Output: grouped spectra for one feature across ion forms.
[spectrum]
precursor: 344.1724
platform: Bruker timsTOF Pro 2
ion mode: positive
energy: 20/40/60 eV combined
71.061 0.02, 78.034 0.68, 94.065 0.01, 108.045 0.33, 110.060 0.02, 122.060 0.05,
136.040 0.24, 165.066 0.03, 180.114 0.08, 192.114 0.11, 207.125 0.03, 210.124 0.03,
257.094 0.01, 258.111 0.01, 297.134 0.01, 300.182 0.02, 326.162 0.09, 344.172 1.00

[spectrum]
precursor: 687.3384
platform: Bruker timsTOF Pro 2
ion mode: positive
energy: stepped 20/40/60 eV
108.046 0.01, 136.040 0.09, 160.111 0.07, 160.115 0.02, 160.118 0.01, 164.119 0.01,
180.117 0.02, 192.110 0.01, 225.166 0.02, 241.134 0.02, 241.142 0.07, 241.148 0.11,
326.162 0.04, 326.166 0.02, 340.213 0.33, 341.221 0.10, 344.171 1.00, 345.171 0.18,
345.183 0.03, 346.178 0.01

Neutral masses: 343.1651 from 344.1724 as [M+H]+, 343.1656 from 687.3384 as [2M+H]+.
1. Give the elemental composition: C17H21N5O3
2. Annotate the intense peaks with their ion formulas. from the [M+H]+ precursor, 326.162 C17H20N5O2+, 192.114 C10H14N3O+, 136.040 C7H6NO2+, 108.045 C6H6NO+, 78.034 C5H4N+
3. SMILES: COc1cccnc1C(=O)N1CCC(c2cc(O)nc(N(C)C)n2)C1
4. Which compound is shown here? 2-(dimethylamino)-6-[1-(3-methoxypyridine-2-carbonyl)pyrrolidin-3-yl]pyrimidin-4-ol
